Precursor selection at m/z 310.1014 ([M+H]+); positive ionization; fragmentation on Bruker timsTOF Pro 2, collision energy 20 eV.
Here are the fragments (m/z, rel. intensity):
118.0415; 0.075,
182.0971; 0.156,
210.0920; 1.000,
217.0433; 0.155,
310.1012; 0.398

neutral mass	309.0936
precursor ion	C17H16N3OS+
fragments	217.0433 C11H9N2OS+, 210.0920 C14H12NO+, 182.0971 C13H12N+
formula	C17H15N3OS
rdbe	12
groups	amide; thioether; benzene ring; imidazole
smiles	O=C(Nc1ccccc1)c1ccc(CSc2ncc[nH]2)cc1
